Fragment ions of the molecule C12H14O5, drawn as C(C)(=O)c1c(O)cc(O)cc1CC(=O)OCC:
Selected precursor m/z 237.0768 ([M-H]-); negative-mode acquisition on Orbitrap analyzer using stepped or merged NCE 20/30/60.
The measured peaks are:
ms2 = [(237.0768, 100, "C12H13O5-"), (221.0449, 3, "C11H9O5-"), (195.0656, 37, "C10H11O4-"), (193.0864, 19, "C11H13O3-"), (191.0344, 41, "C10H7O4-"), (153.0551, 2, "C8H9O3-"), (149.0237, 9, "C8H5O3-"), (147.0444, 30, "C9H7O2-"), (123.0446, 12, "C7H7O2-"), (122.0368, 4, "C7H6O2-"), (119.0496, 4, "C8H7O-"), (105.0340, 16, "C7H5O-"), (103.0547, 9, "C8H7-"), (81.0340, 15, "C5H5O-"), (79.0547, 3, "C6H7-"), (65.0027, 6), (41.0028, 6, "C2HO-")]
